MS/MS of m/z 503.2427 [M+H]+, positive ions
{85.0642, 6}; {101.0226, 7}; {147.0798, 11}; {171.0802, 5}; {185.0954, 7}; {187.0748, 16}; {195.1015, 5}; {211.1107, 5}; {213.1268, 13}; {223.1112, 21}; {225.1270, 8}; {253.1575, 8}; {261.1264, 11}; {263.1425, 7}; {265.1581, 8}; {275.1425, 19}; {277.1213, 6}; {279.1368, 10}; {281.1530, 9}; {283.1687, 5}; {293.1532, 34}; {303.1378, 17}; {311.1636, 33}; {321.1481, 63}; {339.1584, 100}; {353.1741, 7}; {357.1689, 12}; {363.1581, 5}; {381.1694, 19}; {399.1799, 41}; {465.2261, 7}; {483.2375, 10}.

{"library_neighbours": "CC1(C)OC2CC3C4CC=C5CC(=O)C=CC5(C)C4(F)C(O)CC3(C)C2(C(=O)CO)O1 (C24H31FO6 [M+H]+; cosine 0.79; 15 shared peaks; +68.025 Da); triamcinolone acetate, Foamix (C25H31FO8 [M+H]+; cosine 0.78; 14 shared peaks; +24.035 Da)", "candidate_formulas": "C16H38N8O6S2 (-0.3 ppm), C28H35FO7 (-2.5 ppm), C17H40ClN8O3PS (-3.2 ppm), C23H41ClF2O5S (+4.6 ppm); 132 CHNOPSFCl formulas within 5 ppm", "formula": "C28H35FO7", "fragments": "399.1799 C23H27O6+, 339.1584 C21H23O4+, 321.1481 C21H21O3+", "class": "Steroids and steroid derivatives / Pregnane steroids", "smiles": "CC(=O)OCC(=O)C12OC3(CCCC3)OC1CC1C3CCC4=CC(=O)C=CC4(C)C3(F)C(O)CC12C", "name": "amcinonide", "instrument": "Orbitrap ID-X", "collision_energy": "NCE 15"}
